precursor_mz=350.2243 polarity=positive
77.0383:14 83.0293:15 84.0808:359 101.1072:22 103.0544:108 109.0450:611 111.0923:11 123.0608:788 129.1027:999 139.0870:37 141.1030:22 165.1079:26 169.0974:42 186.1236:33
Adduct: [M+H]+
Candidate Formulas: C20H32NO2P (-0.1 ppm), C19H28FN3O2 (+1.3 ppm), C14H26F3N7 (-9.0 ppm), C17H36NO2PS (-9.8 ppm); 21 CHNOPSFCl formulas within 10 ppm
Formula: C19H28FN3O2
Precursor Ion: C19H29FN3O2+
Fragments: 169.0974 C8H13N2O2+; 129.1027 C6H13N2O+; 123.0608 C8H8F+; 109.0450 C7H6F+; 84.0808 C5H10N+
Smiles: CC(C)(C)C(NCC(=O)NC1CCCCNC1=O)c1cccc(F)c1
Instrument: Bruker timsTOF Pro 2
Collision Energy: 40 eV
Ccs: 188.9
